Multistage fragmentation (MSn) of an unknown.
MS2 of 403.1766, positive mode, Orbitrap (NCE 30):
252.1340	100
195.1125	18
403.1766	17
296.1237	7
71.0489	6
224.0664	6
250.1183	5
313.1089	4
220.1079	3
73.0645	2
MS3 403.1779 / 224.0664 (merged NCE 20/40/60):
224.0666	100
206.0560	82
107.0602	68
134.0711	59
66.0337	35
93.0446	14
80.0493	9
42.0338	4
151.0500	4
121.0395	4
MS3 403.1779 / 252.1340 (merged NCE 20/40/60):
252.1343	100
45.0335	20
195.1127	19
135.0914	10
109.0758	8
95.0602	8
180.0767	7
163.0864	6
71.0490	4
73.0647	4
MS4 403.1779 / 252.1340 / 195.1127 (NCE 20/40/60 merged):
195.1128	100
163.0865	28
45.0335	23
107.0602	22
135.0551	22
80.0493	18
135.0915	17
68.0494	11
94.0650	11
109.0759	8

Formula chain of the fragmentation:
C20H24FN4O4+, minus C8H6FNO gives C12H18N3O3+, minus C2H3NO gives C10H15N2O2+
Question: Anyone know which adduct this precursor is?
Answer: [M+H]+
Question: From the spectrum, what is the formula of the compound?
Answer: C20H23FN4O4
Question: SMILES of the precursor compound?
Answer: COCCCn1c(C(=O)Nc2ccc(C)c(F)c2)cc2c(=O)n(C)c(=O)n(C)c21
